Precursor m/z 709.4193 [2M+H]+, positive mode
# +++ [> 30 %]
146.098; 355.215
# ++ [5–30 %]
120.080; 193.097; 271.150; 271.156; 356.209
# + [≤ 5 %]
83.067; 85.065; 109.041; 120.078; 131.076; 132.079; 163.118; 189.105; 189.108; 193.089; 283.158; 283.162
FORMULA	C20H26N4O2
SMILES	Cc1c(C(=O)N2CCCC(c3ccncc3)C2)cnn1C1CCOCC1
INSTRUMENT	Bruker timsTOF Pro 2
COLLISION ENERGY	60 eV
CCS	271.4
